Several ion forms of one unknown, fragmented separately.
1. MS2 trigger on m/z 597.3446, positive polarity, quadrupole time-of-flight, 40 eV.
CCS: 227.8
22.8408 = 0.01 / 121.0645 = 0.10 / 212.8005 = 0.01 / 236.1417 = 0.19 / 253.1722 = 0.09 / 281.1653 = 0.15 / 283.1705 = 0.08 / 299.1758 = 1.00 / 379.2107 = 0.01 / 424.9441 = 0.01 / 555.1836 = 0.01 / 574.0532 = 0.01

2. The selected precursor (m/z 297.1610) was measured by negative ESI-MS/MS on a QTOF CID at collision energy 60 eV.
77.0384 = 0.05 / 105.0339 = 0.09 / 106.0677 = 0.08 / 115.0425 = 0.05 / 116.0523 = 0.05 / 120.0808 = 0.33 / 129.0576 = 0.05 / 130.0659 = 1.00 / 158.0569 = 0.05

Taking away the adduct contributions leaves 298.1687 from 597.3446 as [2M+H]+, 298.1683 from 297.1610 as [M-H]-.
formula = C18H22N2O2
fragments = from the [2M+H]+ precursor, 299.1758 C18H23N2O2+, 281.1653 C18H21N2O+, 253.1722 C17H21N2+, 121.0645 C8H9O+
smiles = Cc1cccc(C)c1NCC(=O)NCc1cccc(CO)c1
